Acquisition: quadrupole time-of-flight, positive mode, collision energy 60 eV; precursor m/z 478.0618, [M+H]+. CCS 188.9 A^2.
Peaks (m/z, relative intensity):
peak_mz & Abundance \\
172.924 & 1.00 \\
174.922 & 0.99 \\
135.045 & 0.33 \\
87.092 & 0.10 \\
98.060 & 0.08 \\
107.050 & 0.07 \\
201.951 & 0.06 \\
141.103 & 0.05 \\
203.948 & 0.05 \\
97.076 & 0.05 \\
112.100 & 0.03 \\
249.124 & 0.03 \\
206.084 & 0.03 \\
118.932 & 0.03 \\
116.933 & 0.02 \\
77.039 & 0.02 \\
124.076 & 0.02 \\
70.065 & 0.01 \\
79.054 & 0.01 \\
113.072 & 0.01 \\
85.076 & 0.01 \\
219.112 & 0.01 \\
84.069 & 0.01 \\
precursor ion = C20H21BrN3O6+
formula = C20H20BrN3O6
rdbe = 12
smiles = O=C(NCC(=O)N1CCN(C(=O)C2COc3ccccc3O2)CC1)c1ccc(Br)o1
